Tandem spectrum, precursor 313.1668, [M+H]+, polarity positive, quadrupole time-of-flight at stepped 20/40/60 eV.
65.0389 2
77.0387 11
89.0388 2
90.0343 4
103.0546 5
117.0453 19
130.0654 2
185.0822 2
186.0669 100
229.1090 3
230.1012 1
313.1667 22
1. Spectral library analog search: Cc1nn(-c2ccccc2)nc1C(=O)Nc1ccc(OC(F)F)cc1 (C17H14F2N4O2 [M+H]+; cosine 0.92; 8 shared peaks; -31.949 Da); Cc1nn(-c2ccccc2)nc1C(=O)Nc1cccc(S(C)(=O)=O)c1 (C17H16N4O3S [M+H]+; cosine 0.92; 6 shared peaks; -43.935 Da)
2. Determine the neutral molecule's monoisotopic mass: 312.1586
3. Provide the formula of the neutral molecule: C17H20N4O2
4. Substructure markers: 77.0387 = phenyl
5. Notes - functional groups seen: amide; benzene ring; morpholine
6. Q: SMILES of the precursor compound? Cc1nn(-c2ccccc2)nc1C(=O)N1CCOC2CCCC21
